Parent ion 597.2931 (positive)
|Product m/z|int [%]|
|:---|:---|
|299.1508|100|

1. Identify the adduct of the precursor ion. [2M+H]+
2. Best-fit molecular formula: C16H18N4O2
3. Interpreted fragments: 299.1508 C16H19N4O2+
4. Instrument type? Bruker timsTOF Pro 2
5. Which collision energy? 20 eV
6. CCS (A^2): 232.4
